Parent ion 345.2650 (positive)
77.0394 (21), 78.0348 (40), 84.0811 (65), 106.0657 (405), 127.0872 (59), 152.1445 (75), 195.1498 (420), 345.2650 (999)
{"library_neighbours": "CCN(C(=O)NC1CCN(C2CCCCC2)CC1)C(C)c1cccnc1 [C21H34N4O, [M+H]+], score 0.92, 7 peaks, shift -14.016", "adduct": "[M+H]+", "candidate_formulas": "C20H32N4O (+0.3 ppm), C10H30F2N10O (+1.5 ppm), C17H33FN4O2 (-3.0 ppm); 11 CHNOPSFCl formulas within 10 ppm", "formula": "C20H32N4O", "fragments": "195.1498 C11H19N2O+, 152.1445 C10H18N+, 127.0872 C6H11N2O+, 106.0657 C7H8N+, 84.0811 C5H10N+", "groups": "tertiary amine; urea; pyridine; piperidine", "smiles": "CCN(C(=O)NC1CCN(C2CCCC2)CC1)C(C)c1cccnc1", "instrument": "Bruker timsTOF Pro 2", "collision_energy": "stepped 20/40/60 eV", "ccs": "184.1"}
